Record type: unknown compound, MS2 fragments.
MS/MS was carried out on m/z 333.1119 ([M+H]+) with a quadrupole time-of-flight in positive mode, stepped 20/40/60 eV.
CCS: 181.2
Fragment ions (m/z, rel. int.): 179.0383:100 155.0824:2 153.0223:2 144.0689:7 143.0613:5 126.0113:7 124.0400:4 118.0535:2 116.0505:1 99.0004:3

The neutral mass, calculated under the [M+H]+ assumption, is 333.1119 - 1.0073 = 332.1046 Da.
Formula: C16H17ClN4O2, +1.9 ppm, RDBE 10 (one of 81 candidates at 10 ppm).
Fragment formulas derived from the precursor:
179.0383 C9H8ClN2+, loss of C7H10N2O2
144.0689 C9H8N2+, loss of C7H10ClN2O2
124.0400 C6H6NO2+, loss of C10H12ClN3
Substructure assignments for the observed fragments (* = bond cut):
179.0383 *C(C)c1nc2cc(Cl)ccc2[nH]1
144.0689 *c1ccc2[nH]c(C(*)C)nc2c1
124.0400 *C(=O)c1nc(C)oc1C
Spectrum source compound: c1cc2[nH]c(C(C)N(C)C(=O)c3nc(C)oc3C)nc2cc1Cl, C16H17ClN4O2.
